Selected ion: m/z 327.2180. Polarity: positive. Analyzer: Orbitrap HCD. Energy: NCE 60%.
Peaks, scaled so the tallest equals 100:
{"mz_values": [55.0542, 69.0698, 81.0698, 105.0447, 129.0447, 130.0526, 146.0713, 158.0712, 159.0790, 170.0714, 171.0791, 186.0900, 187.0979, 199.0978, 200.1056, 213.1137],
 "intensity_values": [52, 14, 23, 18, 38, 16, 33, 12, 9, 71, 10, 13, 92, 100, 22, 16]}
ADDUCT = [M+H]+
FORMULA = C19H26N4O
SMILES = Cc1nc(NCCC2CC(C)OC(C)C2)cc(-c2ccccn2)n1
